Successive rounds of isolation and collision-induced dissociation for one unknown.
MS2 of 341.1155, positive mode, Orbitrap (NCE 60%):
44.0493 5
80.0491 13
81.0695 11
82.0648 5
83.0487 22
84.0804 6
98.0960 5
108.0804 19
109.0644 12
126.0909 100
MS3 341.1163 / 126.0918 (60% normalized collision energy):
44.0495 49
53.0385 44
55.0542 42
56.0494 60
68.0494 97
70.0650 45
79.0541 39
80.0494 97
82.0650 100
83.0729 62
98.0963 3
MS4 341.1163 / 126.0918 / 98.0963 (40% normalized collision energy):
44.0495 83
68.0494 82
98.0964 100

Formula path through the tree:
C15H21N2O5S+, minus C8H9NO4S gives C7H12NO+, minus CO gives C6H12N+
adduct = [M+H]+
formula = C15H20N2O5S
smiles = CS(=O)(=O)c1ccc(NC(=O)N2CCCC(CC(=O)O)C2)cc1
